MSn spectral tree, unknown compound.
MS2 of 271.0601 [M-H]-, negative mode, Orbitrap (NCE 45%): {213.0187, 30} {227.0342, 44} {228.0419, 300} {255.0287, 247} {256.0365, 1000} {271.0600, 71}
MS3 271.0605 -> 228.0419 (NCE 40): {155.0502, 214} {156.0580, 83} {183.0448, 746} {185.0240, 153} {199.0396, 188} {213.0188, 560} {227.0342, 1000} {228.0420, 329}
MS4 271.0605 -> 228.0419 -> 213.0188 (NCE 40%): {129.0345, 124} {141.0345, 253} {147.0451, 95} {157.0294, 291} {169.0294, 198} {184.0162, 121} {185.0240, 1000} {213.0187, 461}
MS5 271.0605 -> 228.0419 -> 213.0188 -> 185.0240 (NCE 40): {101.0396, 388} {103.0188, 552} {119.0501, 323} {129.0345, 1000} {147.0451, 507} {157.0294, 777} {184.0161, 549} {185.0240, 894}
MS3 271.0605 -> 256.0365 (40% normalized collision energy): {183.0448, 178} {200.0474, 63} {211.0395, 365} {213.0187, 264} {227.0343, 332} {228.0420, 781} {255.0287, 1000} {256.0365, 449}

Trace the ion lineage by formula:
C15H11O5- -(C2H3O)-> C13H8O4- -(CH3)-> C12H5O4- -(CO)-> C11H5O3-
C15H11O5- -(CH3)-> C14H8O5-
FORMULA	C15H12O5
SMILES	COc1cc(O)c2c(=O)oc3cc(O)cc(C)c3c2c1
NAME	Alternariol monomethyl ether
